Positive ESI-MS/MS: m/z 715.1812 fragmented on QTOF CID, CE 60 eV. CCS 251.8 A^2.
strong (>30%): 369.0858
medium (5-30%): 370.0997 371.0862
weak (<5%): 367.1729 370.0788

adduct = [2M+Na]+
neutral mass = 346.0963
formula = C15H17F3N2O2S
